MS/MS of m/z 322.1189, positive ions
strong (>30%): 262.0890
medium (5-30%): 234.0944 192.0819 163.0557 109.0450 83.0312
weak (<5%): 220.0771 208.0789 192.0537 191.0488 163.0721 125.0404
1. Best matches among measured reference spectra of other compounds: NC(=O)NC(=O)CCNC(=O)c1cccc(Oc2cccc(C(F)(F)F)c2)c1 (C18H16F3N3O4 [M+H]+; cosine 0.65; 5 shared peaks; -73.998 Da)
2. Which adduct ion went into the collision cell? [M+H]+
3. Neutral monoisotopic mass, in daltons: 321.1125
4. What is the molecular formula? C15H16FN3O4
5. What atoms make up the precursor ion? C15H17FN3O4+
6. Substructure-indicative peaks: 109.0450 = fluorobenzyl
7. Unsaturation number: 9
8. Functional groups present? amide, imide, urea, benzene ring, aryl fluoride
9. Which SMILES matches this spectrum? NC(=O)NC(=O)CCN1C(=O)CC(Cc2ccc(F)cc2)C1=O
10. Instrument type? Bruker timsTOF Pro 2
11. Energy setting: stepped 20/40/60 eV
